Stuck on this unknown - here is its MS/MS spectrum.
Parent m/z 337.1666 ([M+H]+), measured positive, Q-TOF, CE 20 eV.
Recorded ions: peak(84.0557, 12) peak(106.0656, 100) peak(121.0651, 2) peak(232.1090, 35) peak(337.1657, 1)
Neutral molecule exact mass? 336.1586
PRECURSOR_FORMULA: C19H21N4O2+
Which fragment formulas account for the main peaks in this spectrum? 232.1090 C12H14N3O2+, 106.0656 C7H8N+, 84.0557 C3H6N3+
Which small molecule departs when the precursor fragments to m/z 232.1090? C7H7N
Deduce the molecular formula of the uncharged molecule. C19H20N4O2
Top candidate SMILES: COc1ccccc1CC(=O)Nc1ccn(CCc2ccncc2)n1
Annotated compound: 2-(2-methoxyphenyl)-N-{1-[2-(pyridin-4-yl)ethyl]-1H-pyrazol-3-yl}acetamide
